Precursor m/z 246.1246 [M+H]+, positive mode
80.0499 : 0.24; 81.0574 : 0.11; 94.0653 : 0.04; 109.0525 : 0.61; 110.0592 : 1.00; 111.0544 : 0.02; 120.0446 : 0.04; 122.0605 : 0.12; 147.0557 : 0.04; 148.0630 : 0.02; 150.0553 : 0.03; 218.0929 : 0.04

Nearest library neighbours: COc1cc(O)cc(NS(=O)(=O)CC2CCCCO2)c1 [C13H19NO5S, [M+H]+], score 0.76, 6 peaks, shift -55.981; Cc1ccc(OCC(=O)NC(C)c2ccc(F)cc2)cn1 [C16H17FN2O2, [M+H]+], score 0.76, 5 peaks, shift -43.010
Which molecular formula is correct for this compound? C13H15N3O2
Fragment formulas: 122.0605 C7H8NO+, 110.0592 C6H8NO+, 109.0525 C6H7NO+, 81.0574 C5H7N+, 80.0499 C5H6N+
Structure, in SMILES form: Cc1ncccc1OCc1nnc(C2CCC2)o1
Which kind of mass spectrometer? Bruker timsTOF Pro 2
Which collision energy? 40 eV
Collision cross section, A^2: 162.4
